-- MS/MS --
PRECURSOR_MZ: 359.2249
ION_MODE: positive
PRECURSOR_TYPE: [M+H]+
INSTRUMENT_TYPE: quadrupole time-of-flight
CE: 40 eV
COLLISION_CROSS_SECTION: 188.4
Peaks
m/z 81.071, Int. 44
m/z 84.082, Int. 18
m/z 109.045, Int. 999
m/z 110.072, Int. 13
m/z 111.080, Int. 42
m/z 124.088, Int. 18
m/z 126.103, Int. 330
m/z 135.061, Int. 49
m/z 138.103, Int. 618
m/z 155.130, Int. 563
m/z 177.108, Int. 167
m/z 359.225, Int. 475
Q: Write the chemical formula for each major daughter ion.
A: 177.108 C12H14F+; 155.130 C7H15N4+; 135.061 C9H8F+; 126.103 C6H12N3+; 109.045 C7H6F+
Q: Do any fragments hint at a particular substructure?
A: 109.045 = fluorobenzyl
Q: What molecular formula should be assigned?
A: C20H27FN4O
Q: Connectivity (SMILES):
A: CC(C)c1nnc(CNC(=O)C2(c3ccc(F)cc3)CCCCC2)n1C
